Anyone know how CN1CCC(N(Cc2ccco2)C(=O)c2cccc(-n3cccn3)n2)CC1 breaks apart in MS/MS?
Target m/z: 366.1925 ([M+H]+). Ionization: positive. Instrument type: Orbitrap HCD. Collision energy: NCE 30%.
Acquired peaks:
Mass;Abund;annotation
241.1081;0.03;C13H13N4O+
98.0960;0.24;C6H12N+
96.0803;0.29;C6H10N+
81.0331;1.00;C5H5O+
